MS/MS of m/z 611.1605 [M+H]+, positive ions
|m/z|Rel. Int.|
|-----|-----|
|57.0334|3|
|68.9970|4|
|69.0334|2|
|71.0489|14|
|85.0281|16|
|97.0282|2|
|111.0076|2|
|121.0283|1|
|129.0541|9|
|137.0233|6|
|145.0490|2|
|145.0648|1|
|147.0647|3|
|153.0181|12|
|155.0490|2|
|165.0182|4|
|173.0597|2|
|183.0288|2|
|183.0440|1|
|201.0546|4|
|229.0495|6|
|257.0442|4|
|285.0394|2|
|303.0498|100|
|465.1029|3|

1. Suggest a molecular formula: C27H30O16
2. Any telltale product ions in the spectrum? 153.0181 = flavonoid A-ring RDA ion (1,3A+)
3. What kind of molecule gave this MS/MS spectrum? Phenylpropanoids and polyketides > Flavonoids > Flavonoid glycosides
4. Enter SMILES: CC1OC(OCC2OC(Oc3c(-c4ccc(O)c(O)c4)oc4cc(O)cc(O)c4c3=O)C(O)C(O)C2O)C(O)C(O)C1O
5. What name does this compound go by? RUTIN
6. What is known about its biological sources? Hypericum perforatum, Styphnolobium japonicum, Vitis vinifera, Ginkgo biloba and others
7. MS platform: Orbitrap ID-X, MSn scans merged into one pseudo-MS2
8. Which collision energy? stepped or merged NCE 15/20/40/60
